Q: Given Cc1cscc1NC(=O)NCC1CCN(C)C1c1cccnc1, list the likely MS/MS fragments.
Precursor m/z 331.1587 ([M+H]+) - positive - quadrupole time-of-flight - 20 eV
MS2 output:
mz,intensity,formula
218.130,999,C12H16N3O+
331.160,357,C17H23N4OS+
114.038,80,C5H8NS+
192.150,65,C11H18N3+
163.124,52,C10H15N2+
175.123,22,C11H15N2+
